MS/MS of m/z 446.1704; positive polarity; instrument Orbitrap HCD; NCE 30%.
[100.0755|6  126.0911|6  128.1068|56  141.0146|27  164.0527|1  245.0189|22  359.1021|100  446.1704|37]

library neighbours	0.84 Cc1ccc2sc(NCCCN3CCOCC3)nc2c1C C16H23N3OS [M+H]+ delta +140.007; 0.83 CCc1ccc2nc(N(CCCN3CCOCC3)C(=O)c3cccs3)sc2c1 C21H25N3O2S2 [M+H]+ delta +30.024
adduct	[M+H]+
formula	C23H25F2N3O2S
fragments	359.1021 C19H17F2N2OS+, 141.0146 C7H3F2O+, 128.1068 C7H14NO+, 126.0911 C7H12NO+, 100.0755 C5H10NO+
neutral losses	C4H9NO (morpholine) to 359.1021
diagnostic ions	100.0755 = methylene-morpholinium
smiles	Cc1ccc(C)c2sc(N(CCCN3CCOCC3)C(=O)c3ccc(F)cc3F)nc12
